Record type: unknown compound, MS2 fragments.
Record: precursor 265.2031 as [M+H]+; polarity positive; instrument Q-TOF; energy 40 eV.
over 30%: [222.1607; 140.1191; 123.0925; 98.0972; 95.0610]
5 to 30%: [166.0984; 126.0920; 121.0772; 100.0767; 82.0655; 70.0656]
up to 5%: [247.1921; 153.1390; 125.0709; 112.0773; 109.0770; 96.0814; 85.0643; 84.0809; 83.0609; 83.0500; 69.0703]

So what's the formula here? C14H24N4O
Assigned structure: Cc1[nH]ncc1CCCNC(=O)C1CCCNC1C
